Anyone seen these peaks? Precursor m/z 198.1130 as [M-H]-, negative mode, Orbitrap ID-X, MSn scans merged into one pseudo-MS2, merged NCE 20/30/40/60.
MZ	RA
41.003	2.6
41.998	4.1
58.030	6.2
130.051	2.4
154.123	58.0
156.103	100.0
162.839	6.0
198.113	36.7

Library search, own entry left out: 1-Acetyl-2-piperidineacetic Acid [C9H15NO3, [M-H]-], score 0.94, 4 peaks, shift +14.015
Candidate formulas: C10H17NO3 (-2.8 ppm)
Composition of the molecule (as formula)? C10H17NO3
Rings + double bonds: 3
What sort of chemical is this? Organic acids and derivatives / Carboxylic acids and derivatives
Common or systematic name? 1-acetamido-4-methylcyclohexane-1-carboxylic acid
Enter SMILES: CC(=O)NC1(C(=O)O)CCC(C)CC1
